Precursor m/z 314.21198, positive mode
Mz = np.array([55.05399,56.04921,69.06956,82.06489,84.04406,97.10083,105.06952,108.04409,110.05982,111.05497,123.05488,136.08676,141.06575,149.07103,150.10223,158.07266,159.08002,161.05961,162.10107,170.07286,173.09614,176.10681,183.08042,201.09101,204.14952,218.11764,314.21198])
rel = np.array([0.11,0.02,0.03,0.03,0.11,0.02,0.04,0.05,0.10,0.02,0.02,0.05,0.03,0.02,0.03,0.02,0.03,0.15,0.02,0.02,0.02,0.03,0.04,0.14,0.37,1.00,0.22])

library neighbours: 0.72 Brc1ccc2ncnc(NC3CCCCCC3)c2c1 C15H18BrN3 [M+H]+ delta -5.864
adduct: [M+H]+
neutral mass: 313.2042
formula: C20H27NO2
smiles: COc1ccc(C2CC(=O)C=C(NC3CCCCCC3)C2)cc1
instrument: Orbitrap ID-X
collision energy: NCE 45%
